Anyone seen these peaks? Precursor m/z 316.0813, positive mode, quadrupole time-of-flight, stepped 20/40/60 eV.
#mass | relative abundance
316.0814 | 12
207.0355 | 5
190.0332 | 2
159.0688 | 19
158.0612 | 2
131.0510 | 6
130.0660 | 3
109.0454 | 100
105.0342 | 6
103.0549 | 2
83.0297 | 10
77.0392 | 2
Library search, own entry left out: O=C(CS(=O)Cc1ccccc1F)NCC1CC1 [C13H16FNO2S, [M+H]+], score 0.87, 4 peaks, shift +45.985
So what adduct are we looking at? [M+H]+
Formula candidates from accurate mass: C10H14N5O5P (+2.4 ppm), C14H13ClF3N3 (-3.1 ppm), C17H14FNO2S (+3.5 ppm), C12H12F3N5S (-8.0 ppm), C7H15F5N3O3P (-9.8 ppm); 56 CHNOPSFCl formulas within 10 ppm
What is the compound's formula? C17H14FNO2S
Which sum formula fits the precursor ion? C17H15FNO2S+
Fragment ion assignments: 207.0355 C10H9NO2S+; 109.0454 C7H6F+
What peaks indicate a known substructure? 109.0454 = fluorobenzyl
Candidate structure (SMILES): O=S(Cc1cccc(F)c1)Cc1cc(-c2ccccc2)on1
